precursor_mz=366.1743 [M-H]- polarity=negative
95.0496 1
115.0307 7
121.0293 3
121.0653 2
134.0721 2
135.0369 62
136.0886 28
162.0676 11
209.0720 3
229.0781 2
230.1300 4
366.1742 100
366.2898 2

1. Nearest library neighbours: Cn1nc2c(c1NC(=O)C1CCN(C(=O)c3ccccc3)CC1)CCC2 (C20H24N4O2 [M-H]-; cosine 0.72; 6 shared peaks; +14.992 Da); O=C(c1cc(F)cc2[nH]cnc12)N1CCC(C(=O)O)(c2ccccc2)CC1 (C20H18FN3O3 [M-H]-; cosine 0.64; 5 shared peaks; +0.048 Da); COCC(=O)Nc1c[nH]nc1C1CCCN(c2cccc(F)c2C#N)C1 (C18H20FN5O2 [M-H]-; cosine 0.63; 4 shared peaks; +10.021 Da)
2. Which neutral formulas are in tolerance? C20H22FN5O (+2.0 ppm), C17H32ClFNO2P (-7.5 ppm), C14H27ClFN5O3 (+8.0 ppm); 48 CHNOPSFCl formulas within 10 ppm
3. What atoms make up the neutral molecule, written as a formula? C20H22FN5O
4. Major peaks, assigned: 230.1300 C13H16N3O-; 162.0676 C8H8N3O-; 136.0886 C7H10N3-; 135.0369 C7H4FN2-; 115.0307 C7H3N2-
5. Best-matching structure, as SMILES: CC1CC1c1cc(NC(=O)C2CCN(c3ccc(C#N)cc3F)CC2)[nH]n1
6. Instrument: Bruker timsTOF Pro 2
7. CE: 20/40/60 eV combined
8. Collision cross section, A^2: 200.6
